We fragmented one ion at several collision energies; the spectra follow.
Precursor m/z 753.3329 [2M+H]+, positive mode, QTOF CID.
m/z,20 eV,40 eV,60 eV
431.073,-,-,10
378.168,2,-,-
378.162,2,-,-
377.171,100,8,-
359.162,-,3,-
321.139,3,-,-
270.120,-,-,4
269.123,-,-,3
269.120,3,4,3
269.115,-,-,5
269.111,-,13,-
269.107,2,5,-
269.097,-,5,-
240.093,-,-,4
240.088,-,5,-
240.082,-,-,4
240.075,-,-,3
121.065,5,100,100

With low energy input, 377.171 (C19H25N2O6+) is the prominent product ion; with high energy input, 121.065 (C8H9O+) is.
- Which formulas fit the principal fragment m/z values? 377.171 C19H25N2O6+, 121.065 C8H9O+
- Which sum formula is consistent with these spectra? C19H24N2O6
- Connectivity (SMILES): COc1ccc(CN2CC(C(=O)N3CCOC(CC(=O)O)C3)CC2=O)cc1
